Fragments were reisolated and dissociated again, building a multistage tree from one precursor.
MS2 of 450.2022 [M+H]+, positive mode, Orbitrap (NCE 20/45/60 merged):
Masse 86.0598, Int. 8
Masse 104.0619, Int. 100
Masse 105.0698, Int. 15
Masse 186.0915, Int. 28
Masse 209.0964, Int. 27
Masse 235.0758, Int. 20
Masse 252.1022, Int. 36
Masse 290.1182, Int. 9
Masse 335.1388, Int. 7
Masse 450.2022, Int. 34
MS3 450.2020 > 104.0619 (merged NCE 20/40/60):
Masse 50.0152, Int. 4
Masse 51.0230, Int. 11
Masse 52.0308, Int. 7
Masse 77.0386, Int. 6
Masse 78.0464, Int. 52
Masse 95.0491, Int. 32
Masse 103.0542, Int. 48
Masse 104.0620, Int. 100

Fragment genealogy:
C25H28N3O5+ -(C17H20N3O5)-> C8H8+
FORMULA: C25H27N3O5
CLASS: Isoindoles and derivatives
NAME: Iberdomide
SMILES: O=C1CCC(N2Cc3c(OCc4ccc(CN5CCOCC5)cc4)cccc3C2=O)C(=O)N1
